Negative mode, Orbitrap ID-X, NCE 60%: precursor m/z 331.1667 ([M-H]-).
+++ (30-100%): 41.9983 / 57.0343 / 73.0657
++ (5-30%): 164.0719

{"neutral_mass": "332.1736", "formula": "C18H24N2O4", "fragments": "73.0657 C4H9O-, 57.0343 C3H5O-, 41.9983 CNO-", "diagnostic_ions": "41.9983 = cyanate", "groups": "carboxylic acid, tertiary amine, carbamate, benzene ring, piperazine, pyrrolidine", "smiles": "CC(C)(C)OC(=O)N1CC2CC1C(C(=O)O)N2Cc1ccccc1"}
